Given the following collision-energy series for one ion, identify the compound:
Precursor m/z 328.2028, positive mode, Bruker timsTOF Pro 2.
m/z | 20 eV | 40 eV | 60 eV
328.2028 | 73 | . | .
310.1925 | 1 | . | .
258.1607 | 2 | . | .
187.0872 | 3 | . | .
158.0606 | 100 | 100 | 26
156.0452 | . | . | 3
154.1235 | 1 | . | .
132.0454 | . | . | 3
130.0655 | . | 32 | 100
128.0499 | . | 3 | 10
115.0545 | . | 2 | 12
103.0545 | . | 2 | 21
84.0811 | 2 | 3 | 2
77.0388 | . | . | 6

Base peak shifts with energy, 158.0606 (C10H8NO+) first, then 130.0655 (C9H8N+) at the top of the ramp.
ADDUCT: [M+H]+
FORMULA: C19H25N3O2
SMILES: c1ccc2nc(O)c(CNC3CCN(C(=O)C(C)C)CC3)cc2c1
